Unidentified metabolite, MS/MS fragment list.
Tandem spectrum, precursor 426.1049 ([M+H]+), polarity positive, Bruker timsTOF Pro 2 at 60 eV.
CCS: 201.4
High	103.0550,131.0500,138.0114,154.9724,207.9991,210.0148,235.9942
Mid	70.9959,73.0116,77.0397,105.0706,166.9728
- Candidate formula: C22H20ClN3O2S
- Write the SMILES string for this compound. Cc1nc(-c2cccc(Cl)c2)sc1C(=O)N1CCNC(=O)CC1c1ccccc1
- Identity: 1-[2-(3-chlorophenyl)-4-methyl-1,3-thiazole-5-carbonyl]-7-phenyl-1,4-diazepan-5-one
